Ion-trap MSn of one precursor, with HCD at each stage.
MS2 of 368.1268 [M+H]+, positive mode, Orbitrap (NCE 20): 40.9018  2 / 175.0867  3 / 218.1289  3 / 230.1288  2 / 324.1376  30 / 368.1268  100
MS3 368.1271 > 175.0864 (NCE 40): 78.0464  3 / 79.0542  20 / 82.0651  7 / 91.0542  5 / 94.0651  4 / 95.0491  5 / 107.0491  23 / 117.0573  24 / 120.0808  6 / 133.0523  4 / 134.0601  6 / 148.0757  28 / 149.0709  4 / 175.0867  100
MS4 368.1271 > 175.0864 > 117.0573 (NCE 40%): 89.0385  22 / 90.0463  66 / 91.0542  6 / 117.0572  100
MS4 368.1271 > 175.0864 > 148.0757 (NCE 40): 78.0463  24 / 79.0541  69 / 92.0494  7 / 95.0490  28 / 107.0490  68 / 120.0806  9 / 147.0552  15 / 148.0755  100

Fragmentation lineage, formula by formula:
C16H22N3O5S+ -(C6H11NO4S)-> C10H11N2O+ -(CHN)-> C9H10NO+
Q: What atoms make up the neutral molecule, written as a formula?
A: C16H21N3O5S
Q: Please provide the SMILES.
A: Cc1ccc2oc(N3CCN(CCS(=O)(=O)CC(=O)O)CC3)nc2c1
